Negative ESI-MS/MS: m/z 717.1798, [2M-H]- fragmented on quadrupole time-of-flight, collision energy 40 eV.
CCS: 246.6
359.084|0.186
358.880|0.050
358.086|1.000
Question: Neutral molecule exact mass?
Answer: 359.0940
Question: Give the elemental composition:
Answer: C17H17N3O4S
